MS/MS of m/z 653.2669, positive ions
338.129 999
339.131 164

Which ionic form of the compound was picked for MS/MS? [2M+Na]+
Provide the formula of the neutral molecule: C17H18FN3O2
Precursor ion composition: C34H36F2N6NaO4+
Instrument: Bruker timsTOF Pro 2
Collision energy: 20 eV
CCS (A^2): 254.1
